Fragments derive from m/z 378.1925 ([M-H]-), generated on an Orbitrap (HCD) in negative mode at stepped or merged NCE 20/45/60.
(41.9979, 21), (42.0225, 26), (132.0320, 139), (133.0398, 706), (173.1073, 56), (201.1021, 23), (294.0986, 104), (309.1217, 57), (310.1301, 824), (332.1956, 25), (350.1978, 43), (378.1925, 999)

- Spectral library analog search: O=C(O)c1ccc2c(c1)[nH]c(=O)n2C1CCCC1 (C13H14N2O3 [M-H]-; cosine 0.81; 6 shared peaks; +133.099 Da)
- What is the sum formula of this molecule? C21H25N5O2
- Major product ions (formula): 350.1978 C20H24N5O-; 310.1301 C16H16N5O2-; 309.1217 C16H15N5O2-; 294.0986 C15H12N5O2-; 173.1073 C11H13N2-; 133.0398 C7H5N2O-
- Which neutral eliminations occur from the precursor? CO (carbon monoxide) to 350.1978
- Which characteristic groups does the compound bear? amide; benzene ring; pyridine; imidazole
- SMILES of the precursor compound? CN(C)c1cc(CNC(=O)c2ccc3c(c2)[nH]c(=O)n3C2CCCC2)ccn1
